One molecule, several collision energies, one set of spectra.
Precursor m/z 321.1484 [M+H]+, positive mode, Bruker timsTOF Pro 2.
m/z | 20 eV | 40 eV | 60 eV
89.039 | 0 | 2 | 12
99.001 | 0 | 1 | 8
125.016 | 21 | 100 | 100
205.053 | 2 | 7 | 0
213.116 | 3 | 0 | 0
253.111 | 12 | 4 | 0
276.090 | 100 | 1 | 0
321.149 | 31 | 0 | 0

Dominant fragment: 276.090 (C14H15ClN3O+) at low energy, 125.016 (C7H6Cl+) at high energy.
Fragments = 276.090 C14H15ClN3O+, 253.111 C13H18ClN2O+, 125.016 C7H6Cl+, 89.039 C7H5+
Formula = C16H21ClN4O
Name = N-[(4-chlorophenyl)methyl]-N-[2-(dimethylamino)ethyl]-2-(1H-pyrazol-1-yl)acetamide
Smiles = CN(C)CCN(Cc1ccc(Cl)cc1)C(=O)Cn1cccn1
